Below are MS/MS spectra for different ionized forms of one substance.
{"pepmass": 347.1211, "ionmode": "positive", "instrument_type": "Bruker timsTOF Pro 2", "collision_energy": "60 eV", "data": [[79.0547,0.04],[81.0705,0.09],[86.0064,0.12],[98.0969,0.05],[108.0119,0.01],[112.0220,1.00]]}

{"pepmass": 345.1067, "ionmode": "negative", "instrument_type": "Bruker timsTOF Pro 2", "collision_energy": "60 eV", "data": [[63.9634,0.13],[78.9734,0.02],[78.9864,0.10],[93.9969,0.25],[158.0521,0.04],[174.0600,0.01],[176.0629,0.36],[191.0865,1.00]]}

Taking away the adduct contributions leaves 346.1138 from 347.1211 as [M+H]+, 346.1140 from 345.1067 as [M-H]-.
formula	C13H22N4O3S2
fragments	from the [M+H]+ precursor, 112.0220 C5H6NS+; 98.0969 C6H12N+; 86.0064 C3H4NS+; 81.0705 C6H9+; 79.0547 C6H7+
smiles	N(C(=O)NC1CCCCC1NS(C)(=O)=O)C(C)c1nccs1
